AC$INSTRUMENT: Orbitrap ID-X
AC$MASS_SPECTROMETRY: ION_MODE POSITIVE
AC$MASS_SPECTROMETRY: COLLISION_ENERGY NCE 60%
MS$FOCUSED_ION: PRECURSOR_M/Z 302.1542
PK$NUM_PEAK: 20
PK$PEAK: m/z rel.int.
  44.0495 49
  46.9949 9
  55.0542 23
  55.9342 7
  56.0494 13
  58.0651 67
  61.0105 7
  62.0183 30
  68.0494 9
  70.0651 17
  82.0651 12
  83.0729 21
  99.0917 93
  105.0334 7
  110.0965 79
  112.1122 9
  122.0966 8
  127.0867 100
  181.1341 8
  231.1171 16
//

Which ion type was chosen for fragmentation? [M+H]+
Identify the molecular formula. C13H23N3O3S
SMILES: C1(=O)C(N2CCC(NS(=O)(=O)C3CC3)CC2)CCN1C
